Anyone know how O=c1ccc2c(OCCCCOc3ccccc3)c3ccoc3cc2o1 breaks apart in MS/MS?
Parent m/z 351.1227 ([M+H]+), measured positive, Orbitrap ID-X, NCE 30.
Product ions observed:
55.0540 = 0.107 "C4H7+", 79.0539 = 0.045 "C6H7+", 95.0489 = 0.044 "C6H7O+", 107.0489 = 1.000 "C7H7O+", 149.0960 = 0.690 "C10H13O+", 203.0342 = 0.085 "C11H7O4+", 215.0344 = 0.033 "C12H7O4+"
